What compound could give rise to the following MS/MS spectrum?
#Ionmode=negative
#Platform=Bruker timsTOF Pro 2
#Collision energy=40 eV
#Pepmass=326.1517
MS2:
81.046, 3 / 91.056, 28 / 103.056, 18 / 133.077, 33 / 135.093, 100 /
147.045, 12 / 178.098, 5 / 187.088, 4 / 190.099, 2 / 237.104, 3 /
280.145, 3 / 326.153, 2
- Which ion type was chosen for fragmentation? [M-H]-
- Suggest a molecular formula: C18H21N3O3
- Can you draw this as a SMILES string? CC1CCn2ncc(C(=O)NC(Cc3ccccc3)C(=O)O)c2C1
